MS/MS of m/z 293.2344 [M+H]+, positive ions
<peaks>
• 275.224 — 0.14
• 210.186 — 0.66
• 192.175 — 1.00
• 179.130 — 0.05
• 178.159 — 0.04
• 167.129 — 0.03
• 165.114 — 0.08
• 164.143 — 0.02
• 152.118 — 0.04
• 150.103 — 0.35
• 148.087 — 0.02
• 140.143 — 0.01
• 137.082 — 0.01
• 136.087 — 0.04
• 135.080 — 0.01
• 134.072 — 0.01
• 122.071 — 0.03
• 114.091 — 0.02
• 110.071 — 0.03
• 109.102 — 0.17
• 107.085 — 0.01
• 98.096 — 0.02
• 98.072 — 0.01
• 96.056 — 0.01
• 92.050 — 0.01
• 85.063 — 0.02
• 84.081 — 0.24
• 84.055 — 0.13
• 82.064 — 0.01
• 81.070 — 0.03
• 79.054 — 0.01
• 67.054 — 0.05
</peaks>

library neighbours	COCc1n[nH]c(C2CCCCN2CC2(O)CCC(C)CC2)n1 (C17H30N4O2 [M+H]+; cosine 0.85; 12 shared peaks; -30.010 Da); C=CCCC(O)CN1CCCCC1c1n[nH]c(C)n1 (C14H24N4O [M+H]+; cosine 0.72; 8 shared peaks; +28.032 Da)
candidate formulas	C13H29FN4O2 (-1.1 ppm), C16H28N4O (+2.8 ppm), C14H33N2O2P (-2.9 ppm), C15H33ClN2O (-3.5 ppm), C15H32O5 (+7.4 ppm); 7 CHNOPSFCl formulas within 10 ppm
formula	C16H28N4O
fragments	210.186 C13H24NO+, 192.175 C13H22N+, 150.103 C8H12N3+
rdbe	5
smiles	Cc1nc(C2CCCCN2CC2(O)CCC(C)CC2)n[nH]1
instrument	Bruker timsTOF Pro 2
collision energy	40 eV
ccs	171.5
